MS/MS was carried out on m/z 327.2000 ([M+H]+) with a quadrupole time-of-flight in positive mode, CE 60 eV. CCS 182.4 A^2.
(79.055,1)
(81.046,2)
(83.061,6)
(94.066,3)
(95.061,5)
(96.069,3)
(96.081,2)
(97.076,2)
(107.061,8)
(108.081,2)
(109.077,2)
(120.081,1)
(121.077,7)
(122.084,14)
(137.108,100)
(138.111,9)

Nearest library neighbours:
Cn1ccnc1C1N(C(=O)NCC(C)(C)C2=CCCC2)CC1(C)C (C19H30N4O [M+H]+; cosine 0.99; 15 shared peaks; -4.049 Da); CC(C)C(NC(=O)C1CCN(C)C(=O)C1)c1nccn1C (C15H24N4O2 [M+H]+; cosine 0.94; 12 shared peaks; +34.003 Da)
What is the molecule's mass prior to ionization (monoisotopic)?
326.1918
Neutral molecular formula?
C16H24F2N4O
Chemical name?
N-(4,4-difluorocyclohexyl)-3,3-dimethyl-2-(1-methyl-1H-imidazol-2-yl)azetidine-1-carboxamide
2D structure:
Cn1ccnc1C1N(C(=O)NC2CCC(F)(F)CC2)CC1(C)C
